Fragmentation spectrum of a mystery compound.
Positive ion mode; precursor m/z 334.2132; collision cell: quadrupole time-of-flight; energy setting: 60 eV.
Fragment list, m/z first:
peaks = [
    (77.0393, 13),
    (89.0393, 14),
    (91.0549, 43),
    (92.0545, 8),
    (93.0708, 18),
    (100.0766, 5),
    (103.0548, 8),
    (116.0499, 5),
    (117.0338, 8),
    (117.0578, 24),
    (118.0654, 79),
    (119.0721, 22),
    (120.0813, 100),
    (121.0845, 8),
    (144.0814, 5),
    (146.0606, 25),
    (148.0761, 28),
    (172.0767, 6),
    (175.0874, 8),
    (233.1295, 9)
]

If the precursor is [M+H]+, then M = 334.2132 - 1.0073 = 333.2059 Da.
17 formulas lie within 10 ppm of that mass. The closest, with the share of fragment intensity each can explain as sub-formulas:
C18H27N3O3 +2.0 ppm, 91%
C12H28N7O2P +5.1 ppm, 49%
C16H24FN7 -5.4 ppm, 71%
C11H24FN9O2 +6.7 ppm, 49%
Annotation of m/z 175.0874 as C10H11N2O+ requires C18H27N3O3; C16H24FN7 cannot supply it.
Taking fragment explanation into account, C18H27N3O3 ranks highest (+2.0 ppm; RDBE 7).
Assigned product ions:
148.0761 C9H10NO+, loss of C9H18N2O2
146.0606 C9H8NO+, loss of C9H20N2O2
120.0813 C8H10N+, loss of C10H18N2O3
118.0654 C8H8N+, loss of C10H20N2O3
91.0549 C7H7+, loss of C11H21N3O3
Substructure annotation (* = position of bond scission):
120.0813 *CNc1cc(*)ccc1C
118.0654 *CNc1cc(*)ccc1C
91.0549 *c1ccc(C)c(*)c1
Structure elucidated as CCN(CC)C(=O)CNc1cc(C(=O)N2CCOCC2)ccc1C; its formula is C18H27N3O3.
